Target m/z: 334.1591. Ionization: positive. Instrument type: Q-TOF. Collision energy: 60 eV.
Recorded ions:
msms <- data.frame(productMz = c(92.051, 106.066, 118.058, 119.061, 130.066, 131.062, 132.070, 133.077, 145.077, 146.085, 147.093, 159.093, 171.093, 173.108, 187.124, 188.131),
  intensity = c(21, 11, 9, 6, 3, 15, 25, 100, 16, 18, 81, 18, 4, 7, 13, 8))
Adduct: [M+H]+
Neutral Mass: 333.1511
Formula: C17H23N3O2S
Groups: aniline nitrogen; nitrile; sulfonamide; benzene ring
Smiles: N#CCCCCS(=O)(=O)N1CCN(CC2CC2)c2ccccc21
Name: 5-{[4-(cyclopropylmethyl)-1,2,3,4-tetrahydroquinoxalin-1-yl]sulfonyl}pentanenitrile
